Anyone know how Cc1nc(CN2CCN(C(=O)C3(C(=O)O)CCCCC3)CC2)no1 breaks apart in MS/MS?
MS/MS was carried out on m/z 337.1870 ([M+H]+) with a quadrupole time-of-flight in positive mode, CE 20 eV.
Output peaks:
	99.092 (10)
	109.066 (5)
	127.075 (2)
	167.092 (3)
	183.125 (100)
	206.165 (7)
	209.166 (8)
	233.177 (6)
	253.155 (45)
	275.186 (23)
	291.185 (2)
	319.176 (5)
	337.187 (46)
CCS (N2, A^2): 177.5
